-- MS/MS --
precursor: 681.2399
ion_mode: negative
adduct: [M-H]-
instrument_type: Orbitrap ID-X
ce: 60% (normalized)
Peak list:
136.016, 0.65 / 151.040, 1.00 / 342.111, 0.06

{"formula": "C32H42O16", "smiles": "O1CC2C(c3ccc(OC4OC(CO)C(O)C(O)C4O)c(OC)c3)OCC2C1c1ccc(OC2OC(CO)C(O)C(O)C2O)c(OC)c1", "name": "Pinoresinol diglucoside"}
